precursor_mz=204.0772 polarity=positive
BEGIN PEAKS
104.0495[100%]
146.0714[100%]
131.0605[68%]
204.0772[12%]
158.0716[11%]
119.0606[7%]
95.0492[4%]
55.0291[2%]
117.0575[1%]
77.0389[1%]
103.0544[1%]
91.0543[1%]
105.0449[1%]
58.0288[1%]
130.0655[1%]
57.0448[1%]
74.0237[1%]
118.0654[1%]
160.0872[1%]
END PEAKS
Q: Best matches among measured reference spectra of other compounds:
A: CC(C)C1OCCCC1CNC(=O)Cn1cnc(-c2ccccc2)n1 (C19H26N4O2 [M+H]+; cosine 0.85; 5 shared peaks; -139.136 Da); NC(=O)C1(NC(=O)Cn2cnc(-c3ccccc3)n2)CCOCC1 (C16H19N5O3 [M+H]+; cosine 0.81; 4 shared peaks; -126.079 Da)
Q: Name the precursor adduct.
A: [M+H]+
Q: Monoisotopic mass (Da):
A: 203.0695
Q: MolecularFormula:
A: C10H9N3O2
Q: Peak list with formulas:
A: 158.0716 C9H8N3+, 146.0714 C8H8N3+
Q: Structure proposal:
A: n1(CC(=O)O)cnc(-c2ccccc2)n1
Q: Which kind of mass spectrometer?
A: Orbitrap ID-X
Q: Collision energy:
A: NCE 45%
